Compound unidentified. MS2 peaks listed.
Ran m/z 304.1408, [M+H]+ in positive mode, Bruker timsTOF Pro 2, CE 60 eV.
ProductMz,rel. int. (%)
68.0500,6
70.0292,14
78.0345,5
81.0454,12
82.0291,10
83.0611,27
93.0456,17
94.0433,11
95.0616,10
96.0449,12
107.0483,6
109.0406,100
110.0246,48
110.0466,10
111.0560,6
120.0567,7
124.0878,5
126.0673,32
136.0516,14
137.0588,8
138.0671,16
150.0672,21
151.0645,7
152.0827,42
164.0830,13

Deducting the [M+H]+ adduct from the precursor gives 304.1408 - 1.0073 = 303.1335 Da.
29 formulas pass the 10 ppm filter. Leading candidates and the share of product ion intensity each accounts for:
C14H17N5O3 +1.3 ppm, 100%
C11H18FN5O4 -2.5 ppm, 100%
C9H18ClN9O +4.1 ppm, 100%
Parsimony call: C14H17N5O3 (+1.3 ppm, RDBE 9) beats C11H18FN5O4, which covers the fragments equally but needs more heteroatom kinds.
Breaking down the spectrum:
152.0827 C7H10N3O+, loss of C7H8N2O2
150.0672 C7H8N3O+, loss of C7H10N2O2
138.0671 C6H8N3O+, loss of C8H10N2O2
126.0673 C5H8N3O+, loss of C9H10N2O2
110.0246 C5H4NO2+, loss of C9H14N4O
109.0406 C5H5N2O+, loss of C9H13N3O2
93.0456 C5H5N2+, loss of C9H13N3O3
83.0611 C4H7N2+, loss of C10H11N3O3
70.0292 C3H4NO+, loss of C11H14N4O2
Bond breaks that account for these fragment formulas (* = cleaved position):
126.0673 *N(*)c1nccc(OC)n1
110.0246 *C(=O)c1cc(C)on1
109.0406 *c1nccc(OC)n1
83.0611 *N1CCN(*)CC1
In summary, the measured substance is COc1ccnc(N2CCN(C(=O)c3cc(C)on3)CC2)n1, of composition C14H17N5O3.
